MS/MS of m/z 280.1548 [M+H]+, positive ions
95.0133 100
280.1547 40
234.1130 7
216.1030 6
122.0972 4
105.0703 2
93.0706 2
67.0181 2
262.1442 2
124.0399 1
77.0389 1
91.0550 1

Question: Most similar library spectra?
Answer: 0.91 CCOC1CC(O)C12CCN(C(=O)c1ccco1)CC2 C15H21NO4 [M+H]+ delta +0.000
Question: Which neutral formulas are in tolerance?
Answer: C15H21NO4 (+1.7 ppm), C8H18F5N5 (-2.6 ppm), C16H17N5 (-3.1 ppm), C10H22ClN5O2 (+4.7 ppm), C13H18FN5O (-7.2 ppm); 13 CHNOPSFCl formulas within 10 ppm
Question: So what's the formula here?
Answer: C15H21NO4
Question: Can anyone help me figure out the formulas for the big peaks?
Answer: 234.1130 C13H16NO3+; 216.1030 C13H14NO2+; 95.0133 C5H3O2+
Question: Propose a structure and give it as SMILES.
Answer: CCOC1CC(O)C12CCN(C(=O)c1ccoc1)CC2
Question: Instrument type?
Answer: Bruker timsTOF Pro 2
Question: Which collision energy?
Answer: 20/40/60 eV combined
Question: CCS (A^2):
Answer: 164.7
